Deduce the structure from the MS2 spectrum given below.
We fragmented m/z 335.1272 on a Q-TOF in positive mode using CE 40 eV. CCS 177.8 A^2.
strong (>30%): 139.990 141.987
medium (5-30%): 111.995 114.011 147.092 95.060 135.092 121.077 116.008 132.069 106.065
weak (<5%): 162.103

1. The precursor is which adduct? [M+H]+
2. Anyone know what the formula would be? C16H19ClN4O2
3. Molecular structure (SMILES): COCC1CN(C(=O)c2ccncc2Cl)CC1c1cnn(C)c1
